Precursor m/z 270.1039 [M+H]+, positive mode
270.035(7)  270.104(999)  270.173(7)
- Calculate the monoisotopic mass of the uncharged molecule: 269.0964
- What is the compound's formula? C15H12FN3O
- Which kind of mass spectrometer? Orbitrap ID-X
- Collision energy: NCE 15
